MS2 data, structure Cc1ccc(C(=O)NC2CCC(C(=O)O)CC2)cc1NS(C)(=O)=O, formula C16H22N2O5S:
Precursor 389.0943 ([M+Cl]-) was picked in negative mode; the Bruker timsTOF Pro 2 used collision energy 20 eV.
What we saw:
213.033 (100), 126.001 (56), 357.067 (14), 314.063 (13), 230.057 (8), 213.069 (6), 175.054 (6), 257.038 (5), 107.992 (5), 257.048 (4), 204.076 (3), 357.087 (2)
